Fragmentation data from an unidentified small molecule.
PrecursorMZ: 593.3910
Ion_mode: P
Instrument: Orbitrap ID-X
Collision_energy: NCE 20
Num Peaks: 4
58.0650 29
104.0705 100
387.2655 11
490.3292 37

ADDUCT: [M+H]+
PRECURSOR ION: C31H53N4O7+
FRAGMENTS: 490.3292 C27H44N3O5+, 387.2655 C23H35N2O3+, 104.0705 C4H10NO2+, 58.0650 C3H8N+
FORMULA: C31H52N4O7
RDBE: 8
SMILES: CCCCCCCCCCCCCC(=O)NC(COC(=O)CN(C)C)C(OC(=O)CN(C)C)c1ccc([N+](=O)[O-])cc1
